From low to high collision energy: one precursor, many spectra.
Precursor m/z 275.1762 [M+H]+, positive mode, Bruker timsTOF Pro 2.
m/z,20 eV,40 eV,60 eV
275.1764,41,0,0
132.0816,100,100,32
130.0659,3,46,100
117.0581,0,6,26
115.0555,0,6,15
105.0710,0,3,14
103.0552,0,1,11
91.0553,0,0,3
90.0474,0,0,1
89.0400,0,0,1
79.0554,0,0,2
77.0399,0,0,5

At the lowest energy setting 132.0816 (C9H10N+) is the base peak; at the highest, 130.0659 (C9H8N+) is.
Fragments	132.0816 C9H10N+, 130.0659 C9H8N+, 117.0581 C8H7N+, 115.0555 C9H7+, 105.0710 C8H9+, 103.0552 C8H7+
Formula	C16H22N2O2
Smiles	O=C(NCC1CCOCC1)C1Cc2ccccc2CN1
